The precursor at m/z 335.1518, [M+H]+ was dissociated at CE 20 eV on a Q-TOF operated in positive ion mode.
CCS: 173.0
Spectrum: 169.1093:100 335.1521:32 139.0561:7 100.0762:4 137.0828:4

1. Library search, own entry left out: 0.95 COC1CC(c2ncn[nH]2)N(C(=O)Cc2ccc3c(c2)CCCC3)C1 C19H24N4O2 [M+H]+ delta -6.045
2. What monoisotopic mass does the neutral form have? 334.1441
3. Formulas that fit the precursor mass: C16H19FN4O3 (+1.2 ppm), C13H23ClF4N2O (+3.1 ppm), C11H20ClFN8O (+3.8 ppm); 55 CHNOPSFCl formulas within 10 ppm
4. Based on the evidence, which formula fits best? C16H19FN4O3
5. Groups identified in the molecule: amide; methoxy; benzene ring; pyrrolidine; aryl fluoride
6. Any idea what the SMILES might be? COc1ccc(F)cc1CC(=O)N1CC(OC)CC1c1ncn[nH]1
